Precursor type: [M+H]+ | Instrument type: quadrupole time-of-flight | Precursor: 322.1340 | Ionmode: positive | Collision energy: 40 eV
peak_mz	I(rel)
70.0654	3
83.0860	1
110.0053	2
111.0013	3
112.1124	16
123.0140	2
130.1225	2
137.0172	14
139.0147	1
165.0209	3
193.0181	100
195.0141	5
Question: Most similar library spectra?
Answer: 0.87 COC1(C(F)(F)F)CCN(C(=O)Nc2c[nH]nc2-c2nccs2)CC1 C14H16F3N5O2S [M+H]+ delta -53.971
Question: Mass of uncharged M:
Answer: 321.1259
Question: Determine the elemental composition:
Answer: C14H19N5O2S
Question: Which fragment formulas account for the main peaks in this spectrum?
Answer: 193.0181 C7H5N4OS+; 112.1124 C7H14N+
Question: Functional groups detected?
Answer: alcohol, urea, piperidine, pyrazole, thiazole
Question: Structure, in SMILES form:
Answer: CCC1(O)CCN(C(=O)Nc2c[nH]nc2-c2nccs2)CC1
